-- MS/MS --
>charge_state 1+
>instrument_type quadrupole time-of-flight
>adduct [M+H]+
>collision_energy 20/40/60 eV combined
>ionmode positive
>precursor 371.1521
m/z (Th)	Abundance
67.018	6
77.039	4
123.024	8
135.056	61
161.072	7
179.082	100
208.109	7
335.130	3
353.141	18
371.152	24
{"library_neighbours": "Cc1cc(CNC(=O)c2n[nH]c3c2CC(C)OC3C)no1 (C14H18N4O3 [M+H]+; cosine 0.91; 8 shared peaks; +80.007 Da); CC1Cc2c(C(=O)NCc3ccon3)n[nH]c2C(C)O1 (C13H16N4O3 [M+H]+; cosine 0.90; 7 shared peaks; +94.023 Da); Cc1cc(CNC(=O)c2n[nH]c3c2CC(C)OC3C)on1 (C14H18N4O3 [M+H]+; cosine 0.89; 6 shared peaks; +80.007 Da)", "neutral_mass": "370.1441", "formula": "C19H19FN4O3", "fragments": "353.141 C19H18FN4O2+, 161.072 C9H9N2O+, 135.056 C7H7N2O+", "diagnostic_ions": "77.039 = phenyl", "smiles": "CC1Cc2c(C(=O)NCc3cc(-c4ccccc4F)on3)n[nH]c2C(C)O1"}
